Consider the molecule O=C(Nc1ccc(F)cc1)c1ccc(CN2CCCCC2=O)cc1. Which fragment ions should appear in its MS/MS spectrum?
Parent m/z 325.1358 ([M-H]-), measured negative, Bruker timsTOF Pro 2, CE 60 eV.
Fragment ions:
96.046 / 10
98.062 / 100
116.015 / 6
136.021 / 14
227.076 / 4
CCS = 187.8
